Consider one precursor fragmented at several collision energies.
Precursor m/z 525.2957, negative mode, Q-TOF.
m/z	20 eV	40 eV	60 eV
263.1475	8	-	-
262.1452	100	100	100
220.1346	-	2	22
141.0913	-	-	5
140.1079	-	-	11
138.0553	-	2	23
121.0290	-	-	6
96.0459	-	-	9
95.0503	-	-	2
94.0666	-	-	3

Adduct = [2M-H]-
Fragments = 262.1452 C15H20NO3-; 220.1346 C13H18NO2-; 140.1079 C8H14NO-; 138.0553 C7H8NO2-
Formula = C15H21NO3
Smiles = Oc1cc(O)cc(CNC(=O)CC2CCCCC2)c1
